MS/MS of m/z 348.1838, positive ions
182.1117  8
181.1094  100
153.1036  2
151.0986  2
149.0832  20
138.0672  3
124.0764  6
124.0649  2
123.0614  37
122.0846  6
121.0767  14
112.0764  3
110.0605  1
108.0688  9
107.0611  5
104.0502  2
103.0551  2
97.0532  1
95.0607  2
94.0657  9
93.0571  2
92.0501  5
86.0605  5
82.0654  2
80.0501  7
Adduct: [M+H]+
Formula: C17H22FN5O2
Fragments: 123.0614 C8H8F+, 112.0764 C6H10NO+, 94.0657 C6H8N+, 86.0605 C4H8NO+
Groups: amide; methoxy; tertiary amine; benzene ring; pyrrolidine; aryl fluoride
Smiles: COC1CN(CC(=O)NCc2ccc(C)c(F)c2)CC1c1c[nH]nn1
Instrument: Bruker timsTOF Pro 2
Collision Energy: 40 eV
Ccs: 190.6
